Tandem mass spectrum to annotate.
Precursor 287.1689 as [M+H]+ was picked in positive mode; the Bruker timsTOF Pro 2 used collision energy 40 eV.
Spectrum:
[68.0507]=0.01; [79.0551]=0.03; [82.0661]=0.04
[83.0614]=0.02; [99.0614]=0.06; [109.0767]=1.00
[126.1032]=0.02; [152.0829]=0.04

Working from [M+H]+: M = 287.1689 - 1.0073 = 286.1616 Da.
Against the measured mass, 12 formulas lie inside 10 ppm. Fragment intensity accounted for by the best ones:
C15H24ClFN2 +1.5 ppm, 94%
C13H20F2N4O +3.9 ppm, 100%
C13H23FN4S -3.9 ppm, 97%
C16H19FN4 +7.9 ppm, 97%
C12H22N4O4 -8.7 ppm, 95%
Checked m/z 152.0829 again - fits C7H10N3O+ under C13H20F2N4O, nothing fits under C16H19FN4.
Scoring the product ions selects C13H20F2N4O (mass error +3.9 ppm, RDBE 5).
What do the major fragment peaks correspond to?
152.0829 C7H10N3O+, loss of C6H11F2N
99.0614 C6H8F+, loss of C7H13FN4O
82.0661 C5H8N+, loss of C8H13F2N3O
Confirmed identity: 1-(4,4-difluorocyclohexyl)-3-[2-(1-methyl-1H-pyrazol-4-yl)ethyl]urea, C13H20F2N4O, Cn1cc(CCNC(=O)NC2CCC(F)(F)CC2)cn1
